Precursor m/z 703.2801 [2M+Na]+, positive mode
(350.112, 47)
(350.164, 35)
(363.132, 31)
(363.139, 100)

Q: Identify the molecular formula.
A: C16H24N2O4S
Q: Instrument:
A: Bruker timsTOF Pro 2
Q: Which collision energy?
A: 40 eV
Q: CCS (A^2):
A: 242.4
